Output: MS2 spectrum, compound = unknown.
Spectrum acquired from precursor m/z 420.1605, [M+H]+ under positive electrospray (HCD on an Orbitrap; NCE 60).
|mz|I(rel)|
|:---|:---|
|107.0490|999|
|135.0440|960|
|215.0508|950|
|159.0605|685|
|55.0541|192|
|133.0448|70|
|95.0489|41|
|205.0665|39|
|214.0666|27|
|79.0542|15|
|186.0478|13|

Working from [M+H]+: M = 420.1605 - 1.0073 = 419.1532 Da.
Elemental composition C25H22FNO4 (-0.1 ppm, RDBE 15), picked from 72 formulas within 5 ppm.
Annotated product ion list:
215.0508 C13H8FO2+, loss of C12H15NO2
159.0605 C11H8F+, loss of C14H15NO4
135.0440 C8H7O2+, loss of C17H16FNO2
107.0490 C7H7O+, loss of C18H16FNO3
95.0489 C6H7O+, loss of C19H16FNO3
55.0541 C4H7+, loss of C21H16FNO4
The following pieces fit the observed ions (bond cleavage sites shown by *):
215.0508 *C(=O)c1ccc(Oc2ccccc2F)cc1
135.0440 *Cc1ccc(C(=O)O)cc1
55.0541 *CC1CC1
What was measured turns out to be O=C(O)c1ccc(CN(CC2CC2)C(=O)c2ccc(Oc3ccccc3F)cc2)cc1, i.e. C25H22FNO4.
Isomeric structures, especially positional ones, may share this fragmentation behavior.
